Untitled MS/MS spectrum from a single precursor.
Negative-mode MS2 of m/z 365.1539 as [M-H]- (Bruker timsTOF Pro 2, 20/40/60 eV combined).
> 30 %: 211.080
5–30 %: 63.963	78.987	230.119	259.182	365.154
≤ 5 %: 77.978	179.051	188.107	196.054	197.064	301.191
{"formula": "C18H26N2O4S", "groups": "amide, benzene ring, pyrrolidine", "smiles": "Cc1cc(C)c(C)c(S(=O)(=O)CC(=O)NCC(=O)N2CCCC2)c1C"}
